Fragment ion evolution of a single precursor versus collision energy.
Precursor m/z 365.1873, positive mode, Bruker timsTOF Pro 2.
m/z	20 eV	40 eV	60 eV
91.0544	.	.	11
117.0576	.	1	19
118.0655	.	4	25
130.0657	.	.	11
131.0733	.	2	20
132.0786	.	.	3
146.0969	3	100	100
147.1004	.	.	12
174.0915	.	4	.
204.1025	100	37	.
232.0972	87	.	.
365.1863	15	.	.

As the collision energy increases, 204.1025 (C12H14NO2+) gives way to 146.0969 (C10H12N+) as the dominant ion.
adduct: [M+H]+
formula: C22H24N2O3
smiles: CC1CN(C(=O)COCC(=O)N2CC(C)c3ccccc32)c2ccccc21
name: 1-(3-methyl-2,3-dihydro-1H-indol-1-yl)-2-[2-(3-methyl-2,3-dihydro-1H-indol-1-yl)-2-oxoethoxy]ethan-1-one
